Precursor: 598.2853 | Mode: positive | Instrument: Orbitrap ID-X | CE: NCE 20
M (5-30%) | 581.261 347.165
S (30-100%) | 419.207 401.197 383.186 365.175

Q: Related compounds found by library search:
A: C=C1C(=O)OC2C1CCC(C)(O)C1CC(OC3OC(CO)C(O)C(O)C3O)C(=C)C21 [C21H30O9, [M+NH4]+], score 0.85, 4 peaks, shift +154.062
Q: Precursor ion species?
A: [M+NH4]+
Q: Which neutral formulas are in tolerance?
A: C29H40O12 (-0.9 ppm), C27H43Cl2F5O3 (+0.9 ppm), C32H38F5O2P (-2.6 ppm), C29H37ClN8OS (+2.6 ppm), C23H42ClN6O7P (-4.5 ppm); 257 CHNOPSFCl formulas within 5 ppm
Q: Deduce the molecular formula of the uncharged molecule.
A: C29H40O12
Q: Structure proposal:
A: CC12CCC3C(CCC4(OC5OC(CO)C(O)C(O)C5O)C5OC5CCC34O)C1(O)CC(O)C2c1ccc(=O)oc1
